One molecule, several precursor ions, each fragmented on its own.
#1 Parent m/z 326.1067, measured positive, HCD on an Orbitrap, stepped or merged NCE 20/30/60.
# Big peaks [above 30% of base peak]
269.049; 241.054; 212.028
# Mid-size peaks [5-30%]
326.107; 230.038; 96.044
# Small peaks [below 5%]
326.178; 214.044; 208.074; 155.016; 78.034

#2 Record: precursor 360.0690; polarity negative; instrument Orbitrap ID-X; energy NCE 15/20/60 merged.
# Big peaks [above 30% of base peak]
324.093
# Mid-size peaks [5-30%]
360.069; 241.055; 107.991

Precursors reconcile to 325.0994 from 326.1067 as [M+H]+; 325.0996 from 360.0690 as [M+Cl]-.
{"formula": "C16H15N5OS", "fragments": "from the [M+Cl]- precursor, 324.093 C16H14N5OS-, 241.055 C12H9N4S-", "smiles": "O=C(CNc1nc(-c2ccccn2)nc2sccc12)NC1CC1"}
